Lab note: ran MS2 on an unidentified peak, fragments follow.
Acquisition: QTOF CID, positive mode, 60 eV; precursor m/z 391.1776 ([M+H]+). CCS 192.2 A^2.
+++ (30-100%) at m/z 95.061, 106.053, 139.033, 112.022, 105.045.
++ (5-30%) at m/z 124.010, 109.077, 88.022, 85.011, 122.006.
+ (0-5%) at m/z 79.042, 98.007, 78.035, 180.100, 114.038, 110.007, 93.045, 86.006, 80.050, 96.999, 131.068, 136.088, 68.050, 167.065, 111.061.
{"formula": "C17H25F3N4OS", "smiles": "Cn1cc(C2CSCCN2CC(=O)NC2CCC(C(F)(F)F)CC2)cn1"}
